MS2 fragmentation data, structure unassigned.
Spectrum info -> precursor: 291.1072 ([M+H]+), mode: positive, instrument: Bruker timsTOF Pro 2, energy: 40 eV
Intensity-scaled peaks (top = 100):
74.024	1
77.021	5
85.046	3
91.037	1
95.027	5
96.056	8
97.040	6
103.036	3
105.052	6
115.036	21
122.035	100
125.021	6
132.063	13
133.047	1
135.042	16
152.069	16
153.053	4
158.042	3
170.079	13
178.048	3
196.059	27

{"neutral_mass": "290.0991", "precursor_ion": "C11H14F3N4O2+", "fragments": "196.059 C7H9F3NO2+; 170.079 C6H11F3NO+; 152.069 C6H9F3N+; 135.042 C6H6F3+; 132.063 C6H8F2N+; 122.035 C5H4N3O+; 115.036 C3H6F3O+; 105.052 C5H7F2+", "formula": "C11H13F3N4O2", "rdbe": "6", "groups": "alcohol, urea, piperidine, pyrimidine, trifluoromethyl", "smiles": "O=C(Nc1ccncn1)N1CCC(O)(C(F)(F)F)CC1", "name": "4-hydroxy-N-(pyrimidin-4-yl)-4-(trifluoromethyl)piperidine-1-carboxamide"}
